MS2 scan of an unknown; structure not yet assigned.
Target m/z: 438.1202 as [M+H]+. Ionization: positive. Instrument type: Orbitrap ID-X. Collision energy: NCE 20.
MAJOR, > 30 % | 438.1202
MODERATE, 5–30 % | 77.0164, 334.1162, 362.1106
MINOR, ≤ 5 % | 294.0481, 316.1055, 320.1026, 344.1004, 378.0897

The [M+H]+ assignment implies a neutral mass of 438.1202 - 1.0073 = 437.1129 Da.
formula_candidates=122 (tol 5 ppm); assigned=C19H18F3N5O2S; error=-0.9 ppm; rdbe=12
Candidate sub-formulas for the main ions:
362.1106 C18H15F3N3O2+, loss of CH4N2S
344.1004 C18H13F3N3O+, loss of CH6N2OS
334.1162 C17H15F3N3O+, loss of C2H4N2OS
316.1055 C17H13F3N3+, loss of C2H6N2O2S
77.0164 CH5N2S+, loss of C18H14F3N3O2
Rough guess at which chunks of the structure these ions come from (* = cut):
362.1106 *CC1C(C)OCC1(*)c1cc(NC(=O)c2cnc(C(F)F)cn2)ccc1F
77.0164 *N=C(N)S*
Answer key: Elenbecestat (C19H18F3N5O2S); SMILES CC1OCC2(c3cc(NC(=O)c4cnc(C(F)F)cn4)ccc3F)N=C(N)SCC12
Some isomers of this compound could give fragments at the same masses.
